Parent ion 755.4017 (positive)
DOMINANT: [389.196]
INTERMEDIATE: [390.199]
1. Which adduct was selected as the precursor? [2M+Na]+
2. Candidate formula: C21H26N4O2
3. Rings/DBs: 11
4. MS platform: Bruker timsTOF Pro 2
5. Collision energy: 40 eV
6. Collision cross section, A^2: 287.8
